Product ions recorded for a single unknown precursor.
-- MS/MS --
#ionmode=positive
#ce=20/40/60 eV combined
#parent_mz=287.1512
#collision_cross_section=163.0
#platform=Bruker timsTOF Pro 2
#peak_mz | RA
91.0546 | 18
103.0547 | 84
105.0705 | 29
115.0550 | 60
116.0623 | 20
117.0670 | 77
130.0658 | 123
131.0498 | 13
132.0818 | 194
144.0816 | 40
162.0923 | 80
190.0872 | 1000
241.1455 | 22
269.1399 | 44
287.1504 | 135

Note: [M+H]+ assumed; M = 287.1512 - 1.0073 = 286.1439 Da.
Within 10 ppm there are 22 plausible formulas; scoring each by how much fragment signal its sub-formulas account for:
C8H18N10S +0.9 ppm, 63%
C15H18N4O2 +3.3 ppm, 93%
C10H24FN2O4P -6.5 ppm, 57%
m/z 132.0818 unexplained by C8H18N10S; explained by C15H18N4O2 as C9H10N+.
Best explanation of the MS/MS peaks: C15H18N4O2 (+3.3 ppm, RDBE 9).
Proposed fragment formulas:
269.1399 C15H17N4O+, loss of water (H2O)
190.0872 C11H12NO2+, loss of C4H7N3
162.0923 C10H12NO+, loss of C5H7N3O
132.0818 C9H10N+, loss of C6H9N3O2
130.0658 C9H8N+, loss of C6H11N3O2
115.0550 C9H7+, loss of C6H12N4O2
103.0547 C8H7+, loss of C7H12N4O2
Assign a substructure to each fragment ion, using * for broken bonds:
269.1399 *C(=O)C1CN(Cc2ncnn2CC)Cc2ccccc21
190.0872 *CN1Cc2ccccc2C(C(=O)O)C1
162.0923 *C(=O)C1CN(*)Cc2ccccc21
132.0818 *C1CN(*)Cc2ccccc21
Match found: C15H18N4O2 / CCn1ncnc1CN1Cc2ccccc2C(C(=O)O)C1
